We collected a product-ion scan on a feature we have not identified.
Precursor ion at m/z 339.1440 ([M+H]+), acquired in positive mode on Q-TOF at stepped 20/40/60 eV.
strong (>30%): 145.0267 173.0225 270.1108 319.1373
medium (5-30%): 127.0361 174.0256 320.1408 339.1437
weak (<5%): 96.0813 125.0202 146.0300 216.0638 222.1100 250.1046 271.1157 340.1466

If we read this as [M+H]+, the neutral should be 339.1440 - 1.0073 = 338.1367 Da.
Even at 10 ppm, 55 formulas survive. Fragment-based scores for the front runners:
C13H18F4N4O2 +0.4 ppm, 95%
C11H15FN10O2 +1.1 ppm, 95%
C11H23FN6OS2 +2.5 ppm, 96%
C16H17F3N4O +3.8 ppm, 98%
C13H21F3N4OS -6.2 ppm, 95%
The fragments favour C16H17F3N4O (+3.8 ppm; RDBE 9).
Reading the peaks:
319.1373 C16H17F2N4O+, loss of hydrogen fluoride (FH)
270.1108 C14H15F3NO+, loss of C2H3N3
250.1046 C14H14F2NO+, loss of C2H4FN3
173.0225 C8H4F3O+, loss of C8H14N4
145.0267 C7H4F3+, loss of C9H14N4O
The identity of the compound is O=C(c1ccc(C(F)F)c(F)c1)N1CCCC(Cn2cncn2)C1, formula C16H17F3N4O.
